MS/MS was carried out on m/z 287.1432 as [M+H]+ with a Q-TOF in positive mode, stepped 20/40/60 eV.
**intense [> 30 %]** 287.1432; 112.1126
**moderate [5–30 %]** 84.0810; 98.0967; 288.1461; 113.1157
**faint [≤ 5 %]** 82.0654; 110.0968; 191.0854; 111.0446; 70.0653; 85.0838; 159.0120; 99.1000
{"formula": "C13H22N2O3S", "smiles": "CCN1CCCC1CNS(=O)(=O)c1cc(C)oc1C"}
